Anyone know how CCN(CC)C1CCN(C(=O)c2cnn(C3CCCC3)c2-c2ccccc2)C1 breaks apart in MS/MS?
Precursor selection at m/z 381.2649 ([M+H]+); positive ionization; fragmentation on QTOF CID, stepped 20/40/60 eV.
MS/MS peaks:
+++ >30% | 171.0562 [C10H7N2O+]; 239.1187 [C15H15N2O+]; 381.2656 [C23H33N4O+]
++ 5-30% | 144.0452 [C9H6NO+]
+ <5% | 116.0502 [C8H6N+]; 308.1757 [C19H22N3O+]
